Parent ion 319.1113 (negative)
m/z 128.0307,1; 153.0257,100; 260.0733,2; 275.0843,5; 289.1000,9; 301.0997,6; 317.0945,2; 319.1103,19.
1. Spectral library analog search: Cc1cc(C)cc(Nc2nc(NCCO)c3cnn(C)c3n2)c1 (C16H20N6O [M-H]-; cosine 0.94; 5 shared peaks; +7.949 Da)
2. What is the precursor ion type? [M-H]-
3. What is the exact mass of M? 320.1197
4. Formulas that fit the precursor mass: C9H23ClFN4O3P (+1.7 ppm), C10H19F3N2O6 (-3.0 ppm), C14H14F2N6O (-3.6 ppm); 30 CHNOPSFCl formulas within 5 ppm
5. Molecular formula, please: C14H14F2N6O
6. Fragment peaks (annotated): 301.0997 C14H11F2N6-, 289.1000 C13H11F2N6-, 275.0843 C12H9F2N6-
7. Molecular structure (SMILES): Cn1ncc2c(NCCO)nc(Nc3ccc(F)c(F)c3)nc21
8. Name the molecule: 2-((6-((3,4-difluorophenyl)amino)-1-methyl-1H-pyrazolo[3,4-d]pyrimidin-4-yl)amino)ethanol
9. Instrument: Orbitrap ID-X
10. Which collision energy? NCE 30
